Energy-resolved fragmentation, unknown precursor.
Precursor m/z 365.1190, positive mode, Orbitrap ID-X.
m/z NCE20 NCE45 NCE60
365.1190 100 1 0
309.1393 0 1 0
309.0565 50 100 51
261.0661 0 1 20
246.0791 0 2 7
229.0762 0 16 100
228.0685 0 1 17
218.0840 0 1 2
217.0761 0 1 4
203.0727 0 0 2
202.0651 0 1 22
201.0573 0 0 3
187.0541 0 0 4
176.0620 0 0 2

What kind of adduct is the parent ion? [M+H]+
Determine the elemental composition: C15H17FN6O2S
Q: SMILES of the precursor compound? CC(C)(C)NS(=O)(=O)c1cncc(-c2cc(F)c3nc(N)nn3c2)c1
